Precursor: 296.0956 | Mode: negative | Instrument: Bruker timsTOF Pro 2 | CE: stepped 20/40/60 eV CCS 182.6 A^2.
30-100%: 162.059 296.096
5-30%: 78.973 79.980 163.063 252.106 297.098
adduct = [M-H]-
formula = C14H19NO4S
groups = carboxylic acid, sulfonamide, benzene ring
smiles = CC(C)C1(S(=O)(=O)NCc2cccc(C(=O)O)c2)CC1
